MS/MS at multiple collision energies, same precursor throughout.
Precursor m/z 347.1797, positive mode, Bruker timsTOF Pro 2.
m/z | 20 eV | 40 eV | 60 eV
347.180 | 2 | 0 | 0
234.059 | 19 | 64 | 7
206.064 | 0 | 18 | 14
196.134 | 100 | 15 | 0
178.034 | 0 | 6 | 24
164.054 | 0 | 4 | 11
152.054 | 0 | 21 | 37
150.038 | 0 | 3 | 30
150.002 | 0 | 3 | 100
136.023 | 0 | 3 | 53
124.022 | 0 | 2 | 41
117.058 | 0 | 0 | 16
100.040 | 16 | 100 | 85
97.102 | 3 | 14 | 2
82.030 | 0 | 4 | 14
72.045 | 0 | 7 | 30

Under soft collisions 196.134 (C11H18NO2+) leads; under hard collisions 150.002 (C7H4NOS+) leads.
- Precursor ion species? [M+H]+
- Which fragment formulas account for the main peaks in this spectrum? 234.059 C12H12NO2S+, 206.064 C11H12NOS+, 196.134 C11H18NO2+, 178.034 C9H8NOS+, 164.054 C9H10NS+, 152.054 C8H10NS+, 150.038 C8H8NS+, 150.002 C7H4NOS+
- Deduce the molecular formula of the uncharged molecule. C19H26N2O2S
- Annotation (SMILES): CCC1(CNC(=O)CCC(=O)N2CCSc3ccccc32)CCC1
